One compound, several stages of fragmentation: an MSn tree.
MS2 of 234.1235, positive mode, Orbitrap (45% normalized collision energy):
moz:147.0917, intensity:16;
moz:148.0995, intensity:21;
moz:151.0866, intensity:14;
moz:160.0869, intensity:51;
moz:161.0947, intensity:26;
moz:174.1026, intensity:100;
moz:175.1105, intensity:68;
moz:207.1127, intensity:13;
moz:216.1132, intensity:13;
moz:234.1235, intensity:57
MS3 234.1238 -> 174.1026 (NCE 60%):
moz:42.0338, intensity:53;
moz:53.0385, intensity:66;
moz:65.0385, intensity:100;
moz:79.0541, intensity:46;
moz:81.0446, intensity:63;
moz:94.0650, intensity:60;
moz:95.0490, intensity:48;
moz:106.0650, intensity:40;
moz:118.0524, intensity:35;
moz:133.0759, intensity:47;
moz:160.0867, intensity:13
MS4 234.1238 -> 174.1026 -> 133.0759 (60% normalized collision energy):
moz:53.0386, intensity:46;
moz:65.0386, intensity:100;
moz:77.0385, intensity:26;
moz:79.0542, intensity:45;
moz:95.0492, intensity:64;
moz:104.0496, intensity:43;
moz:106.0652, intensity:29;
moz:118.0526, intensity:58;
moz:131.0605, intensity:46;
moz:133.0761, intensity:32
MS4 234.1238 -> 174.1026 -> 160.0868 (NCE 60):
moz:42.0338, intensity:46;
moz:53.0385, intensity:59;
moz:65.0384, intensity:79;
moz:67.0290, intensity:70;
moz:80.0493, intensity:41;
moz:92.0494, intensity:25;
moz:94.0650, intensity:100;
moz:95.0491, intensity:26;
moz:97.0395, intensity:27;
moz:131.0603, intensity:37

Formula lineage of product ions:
C12H16N3O2+ -(C2H4O2)-> C10H12N3+ -(C2H3N)-> C8H9N2+
C12H16N3O2+ -(C2H4O2)-> C10H12N3+ -(CH2)-> C9H10N3+
1. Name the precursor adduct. [M+H]+
2. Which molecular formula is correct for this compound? C12H15N3O2
3. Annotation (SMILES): Cc1cc2nc(C)c(CCC(=O)O)c(C)n2n1
